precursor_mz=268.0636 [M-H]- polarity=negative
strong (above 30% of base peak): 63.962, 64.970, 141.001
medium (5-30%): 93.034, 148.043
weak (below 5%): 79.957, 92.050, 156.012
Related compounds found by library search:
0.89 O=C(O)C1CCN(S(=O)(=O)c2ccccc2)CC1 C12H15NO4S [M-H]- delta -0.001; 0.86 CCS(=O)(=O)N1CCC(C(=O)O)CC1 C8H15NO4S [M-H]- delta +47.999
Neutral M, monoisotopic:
269.0722
Possible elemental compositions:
C13H16FNS2 (+0.2 ppm), C8H17ClN3O3P (+4.7 ppm), C12H15NO4S (-4.8 ppm); 13 CHNOPSFCl formulas within 5 ppm
From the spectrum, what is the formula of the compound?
C12H15NO4S
Annotate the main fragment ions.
156.012 C6H6NO2S-; 148.043 C5H10NO2S-; 141.001 C6H5O2S-; 93.034 C6H5O-; 79.957 O3S-; 64.970 HO2S-; 63.962 O2S-
Chemical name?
2-(piperidin-1-ylsulfonyl)benzoic acid
Compound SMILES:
O=C(O)c1ccccc1S(=O)(=O)N1CCCCC1
Which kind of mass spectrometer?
Orbitrap ID-X
Which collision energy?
NCE 60
